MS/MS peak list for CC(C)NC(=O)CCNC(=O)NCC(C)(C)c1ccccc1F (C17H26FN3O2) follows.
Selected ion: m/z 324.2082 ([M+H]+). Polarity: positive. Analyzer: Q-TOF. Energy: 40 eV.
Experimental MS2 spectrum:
m/z 72.0461 (I=7),
m/z 98.0247 (I=11),
m/z 102.0922 (I=14),
m/z 109.0459 (I=100),
m/z 113.1081 (I=13),
m/z 114.0924 (I=87),
m/z 115.0510 (I=28),
m/z 123.0615 (I=7),
m/z 131.1188 (I=70),
m/z 151.0926 (I=10),
m/z 157.0981 (I=35),
m/z 168.1186 (I=3)
